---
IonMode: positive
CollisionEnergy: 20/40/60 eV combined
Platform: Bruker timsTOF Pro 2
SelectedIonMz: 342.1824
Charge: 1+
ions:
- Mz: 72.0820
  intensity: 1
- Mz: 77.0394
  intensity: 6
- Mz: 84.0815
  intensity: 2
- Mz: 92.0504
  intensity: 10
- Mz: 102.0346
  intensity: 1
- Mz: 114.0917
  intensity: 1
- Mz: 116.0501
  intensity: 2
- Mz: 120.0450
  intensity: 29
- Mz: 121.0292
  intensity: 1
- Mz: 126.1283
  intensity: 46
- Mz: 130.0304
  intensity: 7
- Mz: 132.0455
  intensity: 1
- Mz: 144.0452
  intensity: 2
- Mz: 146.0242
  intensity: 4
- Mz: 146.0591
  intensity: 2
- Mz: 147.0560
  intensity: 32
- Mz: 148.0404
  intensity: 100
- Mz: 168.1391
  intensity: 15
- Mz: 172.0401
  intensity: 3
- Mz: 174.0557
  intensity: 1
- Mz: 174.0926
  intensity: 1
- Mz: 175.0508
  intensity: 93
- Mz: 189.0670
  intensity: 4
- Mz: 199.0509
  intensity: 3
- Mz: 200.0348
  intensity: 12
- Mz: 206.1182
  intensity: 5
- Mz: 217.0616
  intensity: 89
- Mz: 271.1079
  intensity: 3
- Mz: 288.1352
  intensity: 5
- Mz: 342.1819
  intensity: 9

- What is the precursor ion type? [M+H]+
- Neutral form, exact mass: 341.1739
- Formulas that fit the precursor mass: C19H23N3O3 (+3.5 ppm), C14H29FNO5P (-4.7 ppm), C16H27N3O3S (-6.4 ppm), C14H32ClN3S2 (+7.3 ppm); 41 CHNOPSFCl formulas within 10 ppm
- State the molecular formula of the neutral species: C19H23N3O3
- Diagnostic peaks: 77.0394 = phenyl
- Molecular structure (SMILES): O=C1NC(CC(=O)N(C2CCC2)C2CCC2)C(=O)Nc2ccccc21
- What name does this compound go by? N,N-dicyclobutyl-2-[(3S)-2,5-dioxo-2,3,4,5-tetrahydro-1H-1,4-benzodiazepin-3-yl]acetamide
